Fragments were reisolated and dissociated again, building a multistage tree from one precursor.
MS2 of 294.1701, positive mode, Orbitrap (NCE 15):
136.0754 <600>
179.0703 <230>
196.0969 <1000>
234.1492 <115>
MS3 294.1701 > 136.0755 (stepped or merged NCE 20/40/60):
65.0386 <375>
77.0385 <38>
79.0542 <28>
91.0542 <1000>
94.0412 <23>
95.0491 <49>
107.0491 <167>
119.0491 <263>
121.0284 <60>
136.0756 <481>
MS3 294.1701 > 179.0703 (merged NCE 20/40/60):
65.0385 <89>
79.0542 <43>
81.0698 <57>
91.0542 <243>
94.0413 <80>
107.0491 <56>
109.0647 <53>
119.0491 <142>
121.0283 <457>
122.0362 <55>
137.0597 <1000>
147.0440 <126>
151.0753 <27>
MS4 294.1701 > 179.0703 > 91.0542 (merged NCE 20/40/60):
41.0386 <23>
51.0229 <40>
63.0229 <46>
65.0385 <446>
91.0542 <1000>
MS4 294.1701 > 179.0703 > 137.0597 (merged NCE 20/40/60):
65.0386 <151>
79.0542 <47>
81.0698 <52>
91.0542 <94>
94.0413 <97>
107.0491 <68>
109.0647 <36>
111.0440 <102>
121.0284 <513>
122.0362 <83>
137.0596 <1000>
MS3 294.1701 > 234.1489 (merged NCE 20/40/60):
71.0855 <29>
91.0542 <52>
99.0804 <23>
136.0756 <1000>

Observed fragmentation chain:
C16H24NO4+ -(C8H14O3)-> C8H10NO+
C16H24NO4+ -(C6H13NO)-> C10H11O3+ -(C3H4O3)-> C7H7+
C16H24NO4+ -(C6H13NO)-> C10H11O3+ -(C2H2O)-> C8H9O2+
C16H24NO4+ -(C2H4O2)-> C14H20NO2+
ADDUCT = [M+H]+
FORMULA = C16H23NO4
SMILES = CCCCCC(=O)NC(Cc1ccc(O)cc1)C(=O)OC
NAME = Defensamide
